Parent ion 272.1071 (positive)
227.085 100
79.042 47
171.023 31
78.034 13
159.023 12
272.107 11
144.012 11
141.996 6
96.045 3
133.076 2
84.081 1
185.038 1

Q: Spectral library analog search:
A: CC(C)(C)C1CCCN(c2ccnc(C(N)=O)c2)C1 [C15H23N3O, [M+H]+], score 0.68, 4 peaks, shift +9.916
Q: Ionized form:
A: [M+H]+
Q: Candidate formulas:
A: C6H12F3N7O2 (-2.3 ppm), C11H17N3O3S (+2.8 ppm), C8H16ClF2N5O (-4.9 ppm), C11H17F4NS (-7.2 ppm), C10H20Cl2FN3 (-7.4 ppm); 27 CHNOPSFCl formulas within 10 ppm
Q: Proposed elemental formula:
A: C11H17N3O3S
Q: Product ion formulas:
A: 227.085 C10H15N2O2S+; 171.023 C6H7N2O2S+; 159.023 C5H7N2O2S+; 79.042 C5H5N+; 78.034 C5H4N+
Q: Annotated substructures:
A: amide; sulfonamide; pyridine
Q: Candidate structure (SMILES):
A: N(C(C(N)=O)C(C)CC)S(=O)(=O)c1cccnc1
Q: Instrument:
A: Bruker timsTOF Pro 2
Q: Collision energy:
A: stepped 20/40/60 eV
Q: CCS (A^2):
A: 163.0
